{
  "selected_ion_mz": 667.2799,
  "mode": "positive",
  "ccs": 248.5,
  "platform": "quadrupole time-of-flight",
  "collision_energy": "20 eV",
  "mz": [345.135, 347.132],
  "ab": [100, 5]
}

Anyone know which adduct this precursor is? [2M+Na]+
Formula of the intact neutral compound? C17H23ClN2O2
